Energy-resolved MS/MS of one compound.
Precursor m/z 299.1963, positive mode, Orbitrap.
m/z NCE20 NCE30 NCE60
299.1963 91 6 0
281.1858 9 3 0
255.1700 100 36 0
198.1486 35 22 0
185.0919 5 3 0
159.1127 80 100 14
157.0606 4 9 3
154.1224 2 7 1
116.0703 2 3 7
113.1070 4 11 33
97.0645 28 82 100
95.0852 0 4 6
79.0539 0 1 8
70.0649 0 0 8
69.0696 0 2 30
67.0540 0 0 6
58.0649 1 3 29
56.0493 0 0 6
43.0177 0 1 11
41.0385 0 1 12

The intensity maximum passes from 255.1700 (C13H23N2O3+) at low energy to 97.0645 (C6H9O+) at high energy.
1. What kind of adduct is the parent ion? [M+H]+
2. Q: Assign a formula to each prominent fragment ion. 255.1700 C13H23N2O3+; 198.1486 C11H20NO2+; 159.1127 C7H15N2O2+; 113.1070 C6H13N2+; 97.0645 C6H9O+; 69.0696 C5H9+; 58.0649 C3H8N+; 43.0177 C2H3O+
3. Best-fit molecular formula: C15H26N2O4
4. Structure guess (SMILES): CC1OC(C)C(C(=O)N2CCCN(CC(=O)O)CC2)C1C
